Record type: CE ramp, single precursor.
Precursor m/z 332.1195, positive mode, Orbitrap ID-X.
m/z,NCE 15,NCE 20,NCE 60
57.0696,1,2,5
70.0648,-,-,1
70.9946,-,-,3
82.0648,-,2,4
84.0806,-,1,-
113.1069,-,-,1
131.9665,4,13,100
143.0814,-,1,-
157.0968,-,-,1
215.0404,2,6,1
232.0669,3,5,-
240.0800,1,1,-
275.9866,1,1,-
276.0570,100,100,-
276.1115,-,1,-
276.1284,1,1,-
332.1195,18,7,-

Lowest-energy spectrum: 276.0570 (C10H15ClN3O2S+) on top. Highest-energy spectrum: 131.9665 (C4H3ClNS+) on top.
Ion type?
[M+H]+
Q: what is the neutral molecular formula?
C14H22ClN3O2S
Connectivity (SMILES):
CC(C)(C)OC(=O)NC1CCN(Cc2cnc(Cl)s2)CC1
